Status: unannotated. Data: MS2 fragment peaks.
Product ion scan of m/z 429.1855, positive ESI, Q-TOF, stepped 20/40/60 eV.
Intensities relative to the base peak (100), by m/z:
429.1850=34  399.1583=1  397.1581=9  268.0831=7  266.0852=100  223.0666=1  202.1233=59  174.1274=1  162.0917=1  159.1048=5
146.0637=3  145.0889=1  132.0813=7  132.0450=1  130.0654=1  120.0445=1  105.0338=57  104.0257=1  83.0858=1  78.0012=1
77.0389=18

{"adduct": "[M+H]+", "formula": "C23H28N2O4S", "smiles": "COC1Cc2ccccc2N(C(=O)c2ccc(S(=O)(=O)N3CCCCC3C)cc2)C1"}
